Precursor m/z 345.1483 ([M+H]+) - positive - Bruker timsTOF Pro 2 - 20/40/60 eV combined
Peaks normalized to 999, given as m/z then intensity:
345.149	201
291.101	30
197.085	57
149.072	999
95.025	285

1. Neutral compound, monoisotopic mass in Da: 344.1404
2. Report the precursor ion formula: C18H22ClN4O+
3. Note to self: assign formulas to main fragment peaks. 197.085 C10H14ClN2+; 95.025 C4H3N2O+
4. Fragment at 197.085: C10H14ClN2+
5. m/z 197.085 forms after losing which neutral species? C8H8N2O
6. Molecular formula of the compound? C18H21ClN4O
7. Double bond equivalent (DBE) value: 10
8. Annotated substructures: amide; aniline nitrogen; benzene ring; pyrazole; aryl chloride
9. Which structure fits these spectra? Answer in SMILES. CN1CCCN(C(=O)c2cnn(C3CCC3)c2)c2cc(Cl)ccc21
10. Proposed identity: 7-chloro-5-(1-cyclobutyl-1H-pyrazole-4-carbonyl)-1-methyl-2,3,4,5-tetrahydro-1H-1,5-benzodiazepine
